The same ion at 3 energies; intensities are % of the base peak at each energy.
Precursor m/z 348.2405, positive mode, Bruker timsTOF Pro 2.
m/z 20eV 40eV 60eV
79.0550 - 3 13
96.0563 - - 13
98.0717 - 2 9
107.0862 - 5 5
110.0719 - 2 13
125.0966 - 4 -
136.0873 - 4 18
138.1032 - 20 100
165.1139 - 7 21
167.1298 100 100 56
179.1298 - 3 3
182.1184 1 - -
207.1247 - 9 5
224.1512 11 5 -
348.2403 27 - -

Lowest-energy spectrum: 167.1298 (C8H15N4+) on top. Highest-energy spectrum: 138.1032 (C7H12N3+) on top.
Adduct: [M+H]+
Formula: C18H29N5O2
Smiles: Cc1nc(C2CCCN(C(=O)CNC(=O)CCC3CCCC3)C2)n[nH]1
